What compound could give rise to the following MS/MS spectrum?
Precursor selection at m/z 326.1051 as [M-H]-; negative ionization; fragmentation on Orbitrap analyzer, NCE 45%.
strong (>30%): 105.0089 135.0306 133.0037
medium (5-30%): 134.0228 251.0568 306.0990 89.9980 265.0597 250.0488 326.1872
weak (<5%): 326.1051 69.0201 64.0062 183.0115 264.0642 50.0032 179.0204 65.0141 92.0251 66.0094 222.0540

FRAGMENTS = 306.0990 C16H12N5O2-, 265.0597 C13H7N5O2-, 251.0568 C13H7N4O2-, 135.0306 C5H3N4O-, 134.0228 C5H2N4O-
FORMULA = C16H14FN5O2
GROUPS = amide; benzene ring; pyrazole; pyrimidine; aryl fluoride
SMILES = O=C(c1[nH]nc2nc[nH]c(=O)c12)N(Cc1ccccc1F)C1CC1
